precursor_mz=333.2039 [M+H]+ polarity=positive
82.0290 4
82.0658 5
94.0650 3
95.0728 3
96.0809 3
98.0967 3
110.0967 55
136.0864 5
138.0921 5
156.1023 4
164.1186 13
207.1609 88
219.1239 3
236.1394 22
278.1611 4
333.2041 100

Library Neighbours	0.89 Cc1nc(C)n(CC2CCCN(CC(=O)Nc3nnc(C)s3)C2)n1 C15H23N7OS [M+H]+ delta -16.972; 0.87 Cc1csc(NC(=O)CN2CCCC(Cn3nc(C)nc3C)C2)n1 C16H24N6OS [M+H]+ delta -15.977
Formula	C16H24N6O2
Fragments	236.1394 C12H18N3O2+; 207.1609 C11H19N4+; 164.1186 C9H14N3+; 138.0921 C8H12NO+; 136.0864 C7H10N3+; 110.0967 C7H12N+; 82.0658 C5H8N+; 82.0290 C4H4NO+
Smiles	Cc1cc(NC(=O)CN2CCCC(Cn3nc(C)nc3C)C2)on1
Instrument	Bruker timsTOF Pro 2
Collision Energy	stepped 20/40/60 eV
Ccs	172.0
